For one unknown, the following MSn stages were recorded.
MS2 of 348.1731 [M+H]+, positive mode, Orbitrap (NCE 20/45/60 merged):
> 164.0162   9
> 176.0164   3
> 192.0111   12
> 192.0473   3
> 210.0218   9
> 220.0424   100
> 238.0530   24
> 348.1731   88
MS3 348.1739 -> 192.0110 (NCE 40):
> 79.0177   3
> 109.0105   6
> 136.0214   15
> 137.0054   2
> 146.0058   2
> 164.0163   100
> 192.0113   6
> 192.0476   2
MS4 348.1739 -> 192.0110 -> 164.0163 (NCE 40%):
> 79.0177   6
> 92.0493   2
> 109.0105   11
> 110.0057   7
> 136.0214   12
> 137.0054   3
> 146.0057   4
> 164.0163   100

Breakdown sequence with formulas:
C18H26N3O2S+ -(C9H20N2)-> C9H6NO2S+ -(CO)-> C8H6NOS+
What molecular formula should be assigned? C18H25N3O2S. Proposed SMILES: c12ccn(CC)c(=O)c1c(C(=O)N1CCN(C(C)C)CC1)c(C)s2. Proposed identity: 5-ETHYL-2-METHYL-3-[4-(PROPAN-2-YL)PIPERAZINE-1-CARBONYL]-4H,5H-THIENO[3,2-C]PYRIDIN-4-ONE.
